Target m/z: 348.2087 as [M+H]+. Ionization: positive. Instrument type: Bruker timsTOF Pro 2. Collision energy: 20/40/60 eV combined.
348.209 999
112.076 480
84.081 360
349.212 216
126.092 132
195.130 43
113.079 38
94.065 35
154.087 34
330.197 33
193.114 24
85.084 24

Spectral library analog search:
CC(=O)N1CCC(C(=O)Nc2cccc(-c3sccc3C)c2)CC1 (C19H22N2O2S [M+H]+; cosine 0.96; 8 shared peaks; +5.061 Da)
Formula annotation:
C19H26FN3O2
Assign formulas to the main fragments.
195.130 C11H16FN2+, 126.092 C7H12NO+, 112.076 C6H10NO+, 94.065 C6H8N+, 84.081 C5H10N+
Q: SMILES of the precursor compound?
CC(=O)N1CCC(C(=O)Nc2cc(F)ccc2N2CCCCC2)CC1
